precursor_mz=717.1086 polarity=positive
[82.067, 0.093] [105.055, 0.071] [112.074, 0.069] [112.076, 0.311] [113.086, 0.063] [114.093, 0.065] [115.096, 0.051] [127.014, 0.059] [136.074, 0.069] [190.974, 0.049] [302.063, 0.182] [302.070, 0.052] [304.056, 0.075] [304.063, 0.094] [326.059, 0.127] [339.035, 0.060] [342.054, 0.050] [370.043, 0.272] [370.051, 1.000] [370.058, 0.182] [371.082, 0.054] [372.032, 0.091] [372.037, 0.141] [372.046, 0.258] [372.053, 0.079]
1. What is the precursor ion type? [2M+Na]+
2. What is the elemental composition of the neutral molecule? C14H18ClNO5S
3. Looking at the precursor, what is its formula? C28H36Cl2N2NaO10S2+
4. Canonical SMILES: COCC1(C(=O)O)CCCN1S(=O)(=O)c1ccc(Cl)c(C)c1
5. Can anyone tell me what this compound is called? 1-(4-chloro-3-methylbenzenesulfonyl)-2-(methoxymethyl)pyrrolidine-2-carboxylic acid
6. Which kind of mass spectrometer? Bruker timsTOF Pro 2
7. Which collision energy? 60 eV
8. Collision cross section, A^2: 264.2
